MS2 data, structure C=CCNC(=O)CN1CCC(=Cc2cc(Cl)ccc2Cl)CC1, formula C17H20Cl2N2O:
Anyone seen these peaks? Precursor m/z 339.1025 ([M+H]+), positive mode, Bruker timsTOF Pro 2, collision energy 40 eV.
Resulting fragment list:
INTENSE [30-100%]: 254.050
MODERATE [5-30%]: 95.073, 158.977, 190.054
FAINT [0-5%]: 172.993
Collision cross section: 187.2
